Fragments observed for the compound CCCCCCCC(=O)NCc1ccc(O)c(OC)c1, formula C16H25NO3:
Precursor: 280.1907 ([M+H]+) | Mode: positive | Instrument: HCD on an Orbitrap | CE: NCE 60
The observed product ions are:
mz = { 137.059, 122.036, 94.041, 57.070, 79.054 };
ab = { 100, 28, 10, 5, 2 };
assignment = ["C8H9O2+", "C7H6O2+", "C6H6O+", "C4H9+", "C6H7+"]
